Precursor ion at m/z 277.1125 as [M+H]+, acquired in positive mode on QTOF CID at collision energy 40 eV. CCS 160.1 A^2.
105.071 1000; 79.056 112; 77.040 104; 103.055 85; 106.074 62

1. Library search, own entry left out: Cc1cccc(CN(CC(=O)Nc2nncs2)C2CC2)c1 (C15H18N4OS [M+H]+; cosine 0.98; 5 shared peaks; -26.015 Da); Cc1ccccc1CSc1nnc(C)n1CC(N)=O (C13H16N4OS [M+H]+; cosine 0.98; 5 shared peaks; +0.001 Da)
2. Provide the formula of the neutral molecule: C13H16N4OS
3. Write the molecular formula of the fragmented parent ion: C13H17N4OS+
4. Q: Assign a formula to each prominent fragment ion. 105.071 C8H9+, 79.056 C6H7+, 77.040 C6H5+
5. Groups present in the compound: amide, thioether, benzene ring
6. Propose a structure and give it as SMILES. Cc1cccc(CSc2nnc(C)n2CC(N)=O)c1
